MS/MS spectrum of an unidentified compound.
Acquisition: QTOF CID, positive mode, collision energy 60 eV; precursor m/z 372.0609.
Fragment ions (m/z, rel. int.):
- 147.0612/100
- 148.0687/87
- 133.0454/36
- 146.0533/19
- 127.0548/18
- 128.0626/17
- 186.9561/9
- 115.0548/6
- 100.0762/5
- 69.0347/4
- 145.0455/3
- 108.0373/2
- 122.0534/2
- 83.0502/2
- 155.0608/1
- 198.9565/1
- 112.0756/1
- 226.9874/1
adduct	[M+H]+
formula	C16H19BrFNO3
groups	carboxylic acid, amide, benzene ring, pyrrolidine, aryl fluoride, aryl bromide
smiles	c1c(F)cc(Br)cc1C1CCCN1C(=O)CC(C)CC(=O)O
name	5-[2-(3-bromo-5-fluorophenyl)pyrrolidin-1-yl]-3-methyl-5-oxopentanoic acid
